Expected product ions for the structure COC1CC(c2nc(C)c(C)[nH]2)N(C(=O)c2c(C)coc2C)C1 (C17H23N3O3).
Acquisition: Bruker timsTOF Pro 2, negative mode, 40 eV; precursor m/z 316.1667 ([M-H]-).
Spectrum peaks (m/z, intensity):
ABUNDANT, above 30% of base peak	135.0928 [C8H11N2-], 133.0770 [C8H9N2-]
LESS ABUNDANT, 5-30%	269.1169, 162.1029 [C9H12N3-], 148.0393 [C8H6NO2-], 145.0772 [C9H9N2-], 138.0569 [C7H8NO2-], 120.0448 [C7H6NO-]
LOW ABUNDANCE, below 5%	211.1233, 188.0838 [C10H10N3O-], 160.0885 [C9H10N3-], 122.0244 [C6H4NO2-]
Collision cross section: 176.7
